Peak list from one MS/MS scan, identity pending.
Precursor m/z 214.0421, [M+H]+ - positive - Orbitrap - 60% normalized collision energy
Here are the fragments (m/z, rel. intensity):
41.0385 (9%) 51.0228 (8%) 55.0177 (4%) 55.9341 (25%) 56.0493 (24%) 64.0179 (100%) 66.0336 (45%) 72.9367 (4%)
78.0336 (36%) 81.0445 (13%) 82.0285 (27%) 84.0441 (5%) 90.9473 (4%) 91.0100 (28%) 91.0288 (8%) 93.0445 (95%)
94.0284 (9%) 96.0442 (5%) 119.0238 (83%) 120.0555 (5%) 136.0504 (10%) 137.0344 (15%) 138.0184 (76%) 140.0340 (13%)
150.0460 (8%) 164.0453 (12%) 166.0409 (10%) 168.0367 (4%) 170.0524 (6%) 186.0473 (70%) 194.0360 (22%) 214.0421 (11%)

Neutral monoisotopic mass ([M+H]+): 214.0421 - 1.0073 = 213.0348 Da
Candidates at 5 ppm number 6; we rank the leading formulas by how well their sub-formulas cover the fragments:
C8H5F2N3O2 -0.7 ppm, 84%
C11H4FN3O +4.6 ppm, 58%
C9H9FNO2P -3.1 ppm, 47%
C10H9ClFNO -4.0 ppm, 35%
Annotation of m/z 164.0453 as C7H6N3O2+ requires C8H5F2N3O2; C11H4FN3O cannot supply it.
best_formula=C8H5F2N3O2 ppm_error=-0.7 rdbe=7
Fragment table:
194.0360 C8H5FN3O2+, loss of hydrogen fluoride (FH)
186.0473 C7H6F2N3O+, loss of carbon monoxide (CO)
166.0409 C7H5FN3O+, loss of CHFO
164.0453 C7H6N3O2+, loss of CF2
136.0504 C6H6N3O+, loss of C2F2O
Which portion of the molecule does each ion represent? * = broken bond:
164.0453 *c1nnc2ccc(C(=O)O)cn12
Verdict: c1cc2nnc(C(F)F)n2cc1C(=O)O (formula C8H5F2N3O2).
